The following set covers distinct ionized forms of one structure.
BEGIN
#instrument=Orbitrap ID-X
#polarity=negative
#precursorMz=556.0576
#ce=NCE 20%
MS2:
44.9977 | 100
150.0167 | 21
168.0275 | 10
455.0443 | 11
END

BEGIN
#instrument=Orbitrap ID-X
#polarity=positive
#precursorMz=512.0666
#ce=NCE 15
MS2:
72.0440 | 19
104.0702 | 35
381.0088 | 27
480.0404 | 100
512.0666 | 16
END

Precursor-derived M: 511.0594 from 556.0576 as [M+HCOO]-, 511.0593 from 512.0666 as [M+H]+.
{"formula": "C19H18ClF4N3O5S", "fragments": "from the [M+HCOO]- precursor, 44.9977 CHO2-", "smiles": "COC(=O)CCNC(=O)C(C)Sc1cc(-n2c(=O)cc(C(F)(F)F)n(C)c2=O)c(F)cc1Cl", "name": "Tiafenacil"}
